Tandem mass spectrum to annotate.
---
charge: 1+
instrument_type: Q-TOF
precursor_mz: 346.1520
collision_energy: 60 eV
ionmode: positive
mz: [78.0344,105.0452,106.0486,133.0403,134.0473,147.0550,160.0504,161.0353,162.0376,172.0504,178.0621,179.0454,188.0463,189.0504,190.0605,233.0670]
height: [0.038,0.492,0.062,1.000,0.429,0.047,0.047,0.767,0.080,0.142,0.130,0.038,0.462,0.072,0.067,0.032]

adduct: [M+H]+
neutral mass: 345.1437
precursor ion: C16H20N5O4+
fragments: 190.0605 C9H8N3O2+; 188.0463 C9H6N3O2+; 178.0621 C8H8N3O2+; 172.0504 C9H6N3O+; 161.0353 C8H5N2O2+; 147.0550 C8H7N2O+; 133.0403 C7H5N2O+; 105.0452 C6H5N2+
formula: C16H19N5O4
rdbe: 10
groups: amide, benzene ring, imidazole
smiles: NC(=O)C(NC(=O)c1ccc2c(c1)[nH]c(=O)n2C1CCCC1)C(N)=O
name: 2-[(1-cyclopentyl-2-oxo-2,3-dihydro-1H-1,3-benzodiazol-5-yl)formamido]propanediamide
